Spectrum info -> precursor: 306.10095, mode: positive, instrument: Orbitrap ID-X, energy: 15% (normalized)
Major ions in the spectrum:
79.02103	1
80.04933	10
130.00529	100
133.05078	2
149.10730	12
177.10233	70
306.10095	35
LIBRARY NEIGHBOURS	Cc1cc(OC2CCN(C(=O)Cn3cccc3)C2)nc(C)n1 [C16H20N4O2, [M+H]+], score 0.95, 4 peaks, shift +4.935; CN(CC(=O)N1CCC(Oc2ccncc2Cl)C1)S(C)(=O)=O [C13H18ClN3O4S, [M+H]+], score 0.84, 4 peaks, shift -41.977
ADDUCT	[M+H]+
NEUTRAL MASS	305.0931
FORMULA	C15H16ClN3O2
PRECURSOR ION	C15H17ClN3O2+
FRAGMENTS	177.10233 C10H13N2O+, 149.10730 C9H13N2+, 130.00529 C5H5ClNO+, 80.04933 C5H6N+
SMILES	O=C(Cn1cccc1)N1CCC(Oc2ccncc2Cl)C1
